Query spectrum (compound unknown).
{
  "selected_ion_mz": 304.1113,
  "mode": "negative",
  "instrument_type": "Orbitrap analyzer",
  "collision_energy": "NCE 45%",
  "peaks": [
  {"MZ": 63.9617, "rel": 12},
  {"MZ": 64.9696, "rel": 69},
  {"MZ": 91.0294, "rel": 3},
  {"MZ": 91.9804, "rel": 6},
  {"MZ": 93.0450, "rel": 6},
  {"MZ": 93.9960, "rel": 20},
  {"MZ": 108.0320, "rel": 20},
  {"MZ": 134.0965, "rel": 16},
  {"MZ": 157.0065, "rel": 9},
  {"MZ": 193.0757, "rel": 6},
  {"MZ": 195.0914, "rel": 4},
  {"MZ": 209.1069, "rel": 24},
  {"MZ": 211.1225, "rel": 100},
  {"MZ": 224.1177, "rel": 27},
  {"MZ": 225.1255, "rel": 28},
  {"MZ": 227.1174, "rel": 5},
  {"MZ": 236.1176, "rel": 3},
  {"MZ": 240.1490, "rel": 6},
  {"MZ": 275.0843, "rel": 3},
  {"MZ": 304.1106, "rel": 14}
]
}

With [M-H]- as the ion type, we get M = 304.1113 + 1.0073 = 305.1186.
Exam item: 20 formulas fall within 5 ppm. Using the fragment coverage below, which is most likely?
C12H17F2N3O4 -0.4 ppm, 12%
C8H16FN9OS +1.1 ppm, 15%
C15H16FN3O3 +3.3 ppm, 66%
C15H19N3O2S -4.0 ppm, 100%
C13H13F2N7 -4.8 ppm, 17%
Fragment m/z 64.9696 (HO2S-) is derivable from C15H19N3O2S only; C15H16FN3O3 lacks the atoms for it.
Fragment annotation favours C15H19N3O2S, with a -4.0 ppm error and RDBE of 8.
Explaining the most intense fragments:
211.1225 C14H15N2-, loss of CH3NO2S
209.1069 C14H13N2-, loss of CH5NO2S
157.0065 C5H5N2O2S-, loss of C10H13N
134.0965 C9H12N-, loss of C6H6N2O2S
93.9960 CH4NO2S-, loss of C14H14N2
64.9696 HO2S-, loss of C15H17N3
63.9617 O2S-, loss of C15H18N3
Structural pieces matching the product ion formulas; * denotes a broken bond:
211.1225 *c1cccnc1Nc1cccc(C(C)C)c1
209.1069 *c1cccnc1Nc1cccc(C(C)C)c1
134.0965 *Nc1cccc(C(C)C)c1
93.9960 *S(=O)(=O)NC
The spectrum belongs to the C15H19N3O2S compound CNS(=O)(=O)c1cccnc1Nc1cccc(C(C)C)c1.
Is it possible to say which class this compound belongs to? Pyridinesulfonamides
